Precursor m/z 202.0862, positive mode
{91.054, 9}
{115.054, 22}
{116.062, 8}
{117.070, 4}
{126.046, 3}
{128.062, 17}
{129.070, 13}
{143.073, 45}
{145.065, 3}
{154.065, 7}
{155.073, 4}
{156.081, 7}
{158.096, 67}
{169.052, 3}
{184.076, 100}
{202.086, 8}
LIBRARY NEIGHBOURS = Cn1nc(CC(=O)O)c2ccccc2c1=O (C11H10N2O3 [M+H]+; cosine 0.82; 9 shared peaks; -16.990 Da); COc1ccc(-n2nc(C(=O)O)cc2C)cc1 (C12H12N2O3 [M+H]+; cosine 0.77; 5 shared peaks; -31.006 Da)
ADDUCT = [M+H]+
CANDIDATE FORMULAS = C12H11NO2 (-0.3 ppm), C5H11N7S (-3.7 ppm), C7H12ClN5 (+4.0 ppm), C7H14F3NS (-4.9 ppm); 5 CHNOPSFCl formulas within 5 ppm
FORMULA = C12H11NO2
RDBE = 8
SMILES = Cn1ccc(C(=O)O)c1-c1ccccc1
INSTRUMENT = Orbitrap ID-X, MSn scans merged into one pseudo-MS2
COLLISION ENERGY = NCE 20/30/40/60 merged
